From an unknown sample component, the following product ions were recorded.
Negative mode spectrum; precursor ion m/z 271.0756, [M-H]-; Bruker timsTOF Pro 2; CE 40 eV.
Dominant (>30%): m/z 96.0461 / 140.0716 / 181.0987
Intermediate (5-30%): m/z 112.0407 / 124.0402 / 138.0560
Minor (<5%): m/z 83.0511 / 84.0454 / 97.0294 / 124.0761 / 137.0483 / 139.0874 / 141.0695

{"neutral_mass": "272.0831", "precursor_ion": "C11H15N2O4S-", "formula": "C11H16N2O4S", "rdbe": "5", "groups": "carboxylic acid; amide; lactam; thioether", "smiles": "CN1CC(C(=O)NC2(C(=O)O)CCSC2)CC1=O", "name": "3-(1-methyl-5-oxopyrrolidine-3-amido)thiolane-3-carboxylic acid"}
